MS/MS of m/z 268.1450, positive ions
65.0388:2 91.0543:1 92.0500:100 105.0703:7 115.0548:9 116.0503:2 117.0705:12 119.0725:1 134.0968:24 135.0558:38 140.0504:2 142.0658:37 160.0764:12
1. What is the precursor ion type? [M+H]+
2. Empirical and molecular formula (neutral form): C16H17N3O
3. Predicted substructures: urea; benzene ring; pyridine
4. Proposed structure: N(Cc1ccccn1)C(=O)N1CCc2ccccc2C1
5. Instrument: Bruker timsTOF Pro 2
6. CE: 40 eV
7. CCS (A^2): 163.8
